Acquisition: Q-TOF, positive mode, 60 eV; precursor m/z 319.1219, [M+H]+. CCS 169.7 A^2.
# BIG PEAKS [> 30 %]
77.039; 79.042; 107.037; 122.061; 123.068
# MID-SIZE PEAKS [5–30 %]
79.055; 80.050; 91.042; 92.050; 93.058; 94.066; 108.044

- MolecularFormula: C17H19ClN2O2
- Top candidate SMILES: COc1cccc(CN2CCC(Oc3ccccc3Cl)C2)n1
